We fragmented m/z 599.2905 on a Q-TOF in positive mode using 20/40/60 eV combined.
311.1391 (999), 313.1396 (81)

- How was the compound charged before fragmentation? [2M+Na]+
- Anyone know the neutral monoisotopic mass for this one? 288.1508
- What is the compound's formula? C13H24N2O3S
- Can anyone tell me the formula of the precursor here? C26H48N4NaO6S2+
